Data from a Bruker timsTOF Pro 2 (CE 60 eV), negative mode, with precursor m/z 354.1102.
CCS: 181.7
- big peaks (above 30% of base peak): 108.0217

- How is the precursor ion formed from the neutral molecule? [M-H]-
- Monoisotopic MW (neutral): 355.1168
- Deduce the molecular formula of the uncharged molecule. C18H17N3O5
- Propose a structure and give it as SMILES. COc1ccc(OCC(=O)Nc2nonc2-c2ccc(OC)cc2)cc1
